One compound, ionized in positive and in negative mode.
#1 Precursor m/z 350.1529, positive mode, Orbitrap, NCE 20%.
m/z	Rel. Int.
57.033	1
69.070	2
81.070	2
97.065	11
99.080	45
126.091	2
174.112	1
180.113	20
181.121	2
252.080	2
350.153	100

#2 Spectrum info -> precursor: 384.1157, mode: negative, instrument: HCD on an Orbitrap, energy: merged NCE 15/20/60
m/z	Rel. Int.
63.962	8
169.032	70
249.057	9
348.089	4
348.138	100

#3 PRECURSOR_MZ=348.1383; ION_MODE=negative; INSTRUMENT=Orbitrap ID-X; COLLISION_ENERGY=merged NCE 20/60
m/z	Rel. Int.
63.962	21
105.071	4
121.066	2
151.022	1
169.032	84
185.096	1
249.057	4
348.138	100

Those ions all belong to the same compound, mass 349.1456 from 350.1529 as [M+H]+, 349.1463 from 384.1157 as [M+Cl]-, 349.1456 from 348.1383 as [M-H]-.
1. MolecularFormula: C17H23N3O3S
2. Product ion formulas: from the [M+H]+ precursor, 180.113 C9H14N3O+; 99.080 C6H11O+; 97.065 C6H9O+
3. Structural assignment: Cc1ccc(C)cc1S(=O)(=O)Nc1cnn(CC2CCOCC2)c1
